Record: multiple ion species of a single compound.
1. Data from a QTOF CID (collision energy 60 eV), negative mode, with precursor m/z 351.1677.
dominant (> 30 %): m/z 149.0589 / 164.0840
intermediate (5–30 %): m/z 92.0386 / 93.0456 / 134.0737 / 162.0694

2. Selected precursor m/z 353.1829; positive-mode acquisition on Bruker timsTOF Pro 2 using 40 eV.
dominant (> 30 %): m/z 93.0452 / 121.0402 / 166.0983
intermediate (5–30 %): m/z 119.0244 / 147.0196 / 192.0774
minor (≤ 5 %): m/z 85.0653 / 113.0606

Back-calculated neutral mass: 352.1750 from 351.1677 as [M-H]-; 352.1756 from 353.1829 as [M+H]+.
Question: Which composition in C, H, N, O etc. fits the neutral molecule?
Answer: C16H24N4O5
Question: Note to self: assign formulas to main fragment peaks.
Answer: from the [M-H]- precursor, 164.0840 C8H10N3O-; 134.0737 C7H8N3-; 93.0456 C5H5N2-; 92.0386 C5H4N2-
Question: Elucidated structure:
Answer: COCC(C)(CC(=O)OC)NC(=O)Nc1ccnc(C(=O)N(C)C)c1
Question: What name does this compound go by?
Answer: methyl 3-({[2-(dimethylcarbamoyl)pyridin-4-yl]carbamoyl}amino)-4-methoxy-3-methylbutanoate
